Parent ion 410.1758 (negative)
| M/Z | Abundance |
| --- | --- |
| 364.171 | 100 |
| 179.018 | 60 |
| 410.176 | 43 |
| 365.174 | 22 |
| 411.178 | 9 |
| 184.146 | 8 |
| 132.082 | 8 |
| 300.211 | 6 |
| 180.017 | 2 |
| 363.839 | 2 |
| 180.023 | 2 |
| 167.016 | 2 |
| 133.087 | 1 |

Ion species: [M+HCOO]-
Composition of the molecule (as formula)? C18H27N3O3S
Any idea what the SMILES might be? CN1CCCCC(CNC(=O)NCC2CS(=O)(=O)c3ccccc32)C1
Instrument: Bruker timsTOF Pro 2
Energy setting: 20 eV
Collision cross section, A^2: 213.0
